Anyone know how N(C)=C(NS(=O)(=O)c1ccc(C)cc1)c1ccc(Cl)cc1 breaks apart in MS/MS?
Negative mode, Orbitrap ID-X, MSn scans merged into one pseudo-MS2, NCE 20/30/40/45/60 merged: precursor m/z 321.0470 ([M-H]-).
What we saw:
MAJOR (over 30%): 63.9622 [O2S-], 120.0817 [C8H10N-], 155.0169 [C7H7O2S-], 321.0467 [C15H14ClN2O2S-]. MODERATE (5 to 30%): 91.0552 [C7H7-], 118.0662 [C8H8N-]. MINOR (up to 5%): 44.9980, 107.0501, 118.9663, 135.9952 [C7H3ClN-].
